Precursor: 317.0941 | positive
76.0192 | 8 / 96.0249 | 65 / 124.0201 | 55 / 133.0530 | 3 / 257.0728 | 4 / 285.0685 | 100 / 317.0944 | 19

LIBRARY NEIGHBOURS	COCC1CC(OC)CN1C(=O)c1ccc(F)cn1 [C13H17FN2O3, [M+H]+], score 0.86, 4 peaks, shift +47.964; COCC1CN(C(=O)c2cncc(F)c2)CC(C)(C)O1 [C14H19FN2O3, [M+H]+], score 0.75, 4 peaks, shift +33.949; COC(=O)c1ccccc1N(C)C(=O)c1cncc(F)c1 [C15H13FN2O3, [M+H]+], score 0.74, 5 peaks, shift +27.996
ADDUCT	[M+H]+
FORMULA	C16H13FN2O4
FRAGMENTS	285.0685 C15H10FN2O3+, 257.0728 C14H10FN2O2+, 124.0201 C6H3FNO+, 96.0249 C5H3FN+
NEUTRAL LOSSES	CH4O (methanol) to 285.0685
SMILES	COC(=O)c1cccc2c1OCCN2C(=O)c1cncc(F)c1
INSTRUMENT	Bruker timsTOF Pro 2
COLLISION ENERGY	stepped 20/40/60 eV
CCS	176.2
